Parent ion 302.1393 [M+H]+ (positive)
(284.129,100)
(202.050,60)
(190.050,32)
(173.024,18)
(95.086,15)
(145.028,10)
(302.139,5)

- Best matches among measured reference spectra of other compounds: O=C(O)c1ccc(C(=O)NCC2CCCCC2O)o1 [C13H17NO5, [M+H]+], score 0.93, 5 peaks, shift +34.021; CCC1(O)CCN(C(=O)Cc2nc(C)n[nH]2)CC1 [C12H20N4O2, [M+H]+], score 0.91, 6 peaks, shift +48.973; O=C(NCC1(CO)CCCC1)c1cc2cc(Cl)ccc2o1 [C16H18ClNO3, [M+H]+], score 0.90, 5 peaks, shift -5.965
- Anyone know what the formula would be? C17H19NO4
- Exercise: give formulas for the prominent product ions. 284.129 C17H18NO3+; 202.050 C11H8NO3+; 190.050 C10H8NO3+; 173.024 C10H5O3+; 145.028 C9H5O2+; 95.086 C7H11+
- Detected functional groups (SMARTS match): amide; alcohol; benzene ring
- Identify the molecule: N-[(3-hydroxycyclohexyl)methyl]-1-oxo-1H-isochromene-3-carboxamide
- Molecular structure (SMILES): O=C(NCC1CCCC(O)C1)c1cc2ccccc2c(=O)o1
- Instrument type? Bruker timsTOF Pro 2
- Collision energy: 20 eV
- CCS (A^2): 172.9
